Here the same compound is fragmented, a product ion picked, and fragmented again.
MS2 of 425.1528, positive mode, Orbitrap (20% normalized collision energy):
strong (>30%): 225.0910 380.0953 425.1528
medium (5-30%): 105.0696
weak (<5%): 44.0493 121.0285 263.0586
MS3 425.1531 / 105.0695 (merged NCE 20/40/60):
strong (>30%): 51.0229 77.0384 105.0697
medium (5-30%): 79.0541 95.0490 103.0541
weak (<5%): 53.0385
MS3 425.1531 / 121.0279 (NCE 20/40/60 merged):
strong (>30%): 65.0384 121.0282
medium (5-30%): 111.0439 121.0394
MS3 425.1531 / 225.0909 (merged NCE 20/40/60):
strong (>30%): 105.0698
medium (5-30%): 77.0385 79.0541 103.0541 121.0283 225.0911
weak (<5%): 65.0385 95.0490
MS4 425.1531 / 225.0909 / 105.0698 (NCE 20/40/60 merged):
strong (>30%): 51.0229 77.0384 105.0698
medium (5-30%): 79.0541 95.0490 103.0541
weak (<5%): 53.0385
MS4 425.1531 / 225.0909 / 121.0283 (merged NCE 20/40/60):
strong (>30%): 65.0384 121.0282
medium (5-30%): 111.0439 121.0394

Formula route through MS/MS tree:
C23H25N2O4S+, minus C15H16N2O4S gives C8H9+
C23H25N2O4S+, minus C16H20N2O2S gives C7H5O2+
C23H25N2O4S+, minus C8H12N2O2S gives C15H13O2+, minus C7H4O2 gives C8H9+
C23H25N2O4S+, minus C8H12N2O2S gives C15H13O2+, minus C8H8 gives C7H5O2+
Question: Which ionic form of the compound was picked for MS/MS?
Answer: [M+H]+
Question: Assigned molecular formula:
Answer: C23H24N2O4S
Question: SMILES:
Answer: c1cc(S(=O)(=O)N(C)C)ccc1NC(=O)c1ccc(OCCc2ccccc2)cc1
